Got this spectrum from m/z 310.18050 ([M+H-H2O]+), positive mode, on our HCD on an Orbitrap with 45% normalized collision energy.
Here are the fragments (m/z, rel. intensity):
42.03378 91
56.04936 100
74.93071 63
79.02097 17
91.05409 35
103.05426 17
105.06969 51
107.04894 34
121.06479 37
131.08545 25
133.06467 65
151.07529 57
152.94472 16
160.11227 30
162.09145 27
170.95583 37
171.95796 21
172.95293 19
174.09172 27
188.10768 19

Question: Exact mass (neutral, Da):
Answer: 327.1834
Question: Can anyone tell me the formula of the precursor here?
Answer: C20H24NO2+
Question: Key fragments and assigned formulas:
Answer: 151.07529 C9H11O2+; 133.06467 C9H9O+; 105.06969 C8H9+; 56.04936 C3H6N+; 42.03378 C2H4N+
Question: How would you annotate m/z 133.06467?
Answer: C9H9O+
Question: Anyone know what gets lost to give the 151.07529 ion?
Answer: C11H13N
Question: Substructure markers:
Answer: 91.05409 = benzyl/tropylium
Question: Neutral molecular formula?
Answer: C20H25NO3
Question: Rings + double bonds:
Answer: 9
Question: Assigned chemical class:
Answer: Piperidines / Phenylpiperidines
Question: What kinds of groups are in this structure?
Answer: phenol; alcohol; tertiary amine; benzene ring; piperidine
Question: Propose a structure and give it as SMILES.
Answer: CC(C(O)c1ccc(O)cc1)N1CCC(O)(c2ccccc2)CC1
Question: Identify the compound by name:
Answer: Traxoprodil
